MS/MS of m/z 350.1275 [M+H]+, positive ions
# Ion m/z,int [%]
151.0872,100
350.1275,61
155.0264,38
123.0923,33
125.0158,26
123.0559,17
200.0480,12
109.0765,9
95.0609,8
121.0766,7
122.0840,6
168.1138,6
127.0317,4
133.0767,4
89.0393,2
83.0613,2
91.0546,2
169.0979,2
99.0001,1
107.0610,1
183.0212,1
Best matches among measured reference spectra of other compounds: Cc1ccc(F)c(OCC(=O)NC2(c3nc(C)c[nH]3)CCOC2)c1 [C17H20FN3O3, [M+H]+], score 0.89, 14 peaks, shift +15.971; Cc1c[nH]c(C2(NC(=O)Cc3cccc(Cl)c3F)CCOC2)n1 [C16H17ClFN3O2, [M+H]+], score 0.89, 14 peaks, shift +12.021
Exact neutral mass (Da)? 349.1193
Which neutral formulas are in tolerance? C11H24FNO8S (-1.3 ppm), C17H20ClN3O3 (+2.6 ppm), C11H20F4N3O3P (+6.8 ppm), C10H17ClFN9O2 (+7.0 ppm); 81 CHNOPSFCl formulas within 10 ppm
Provide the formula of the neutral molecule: C17H20ClN3O3
Major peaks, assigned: 200.0480 C9H11ClNO2+; 155.0264 C8H8ClO+; 151.0872 C8H11N2O+; 125.0158 C7H6Cl+; 123.0923 C7H11N2+; 123.0559 C6H7N2O+; 109.0765 C6H9N2+; 95.0609 C5H7N2+
Marker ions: 125.0158 = chlorobenzyl
Any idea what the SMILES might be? COc1cccc(Cl)c1CC(=O)NC1(c2nc(C)c[nH]2)CCOC1
Which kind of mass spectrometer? Bruker timsTOF Pro 2
Energy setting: stepped 20/40/60 eV
CCS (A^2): 177.7
